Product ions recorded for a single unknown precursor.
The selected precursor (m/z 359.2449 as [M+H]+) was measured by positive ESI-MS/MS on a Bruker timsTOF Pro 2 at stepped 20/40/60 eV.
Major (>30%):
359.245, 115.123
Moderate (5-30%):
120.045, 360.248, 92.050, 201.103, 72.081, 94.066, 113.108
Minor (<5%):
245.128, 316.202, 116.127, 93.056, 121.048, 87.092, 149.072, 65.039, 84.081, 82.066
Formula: C20H30N4O2
Rdbe: 8
Smiles: CCN1CCN(C(=O)CC2CCN(C(=O)c3ccnc(C)c3)CC2)CC1
